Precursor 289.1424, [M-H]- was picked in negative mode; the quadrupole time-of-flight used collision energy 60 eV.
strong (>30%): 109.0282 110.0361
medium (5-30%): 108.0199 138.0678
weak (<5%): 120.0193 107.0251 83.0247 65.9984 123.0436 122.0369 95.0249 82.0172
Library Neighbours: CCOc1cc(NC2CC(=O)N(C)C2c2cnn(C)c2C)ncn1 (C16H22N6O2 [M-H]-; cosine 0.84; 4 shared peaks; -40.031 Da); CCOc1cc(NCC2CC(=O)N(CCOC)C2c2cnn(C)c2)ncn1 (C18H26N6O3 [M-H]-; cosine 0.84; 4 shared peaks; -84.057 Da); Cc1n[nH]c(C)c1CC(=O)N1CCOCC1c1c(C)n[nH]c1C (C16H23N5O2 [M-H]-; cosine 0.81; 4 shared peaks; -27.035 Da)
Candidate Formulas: C13H18N6O2 (+1.9 ppm), C13H26N2OS2 (+3.5 ppm), C12H22N2O6 (+6.5 ppm), C14H27O2PS (+9.4 ppm); 22 CHNOPSFCl formulas within 10 ppm
Formula: C13H18N6O2
Fragments: 138.0678 C6H8N3O-, 110.0361 C4H4N3O-, 108.0199 C4H2N3O-
Smiles: CCOc1cc(N2CCC(c3nc(=O)[nH][nH]3)CC2)ncn1
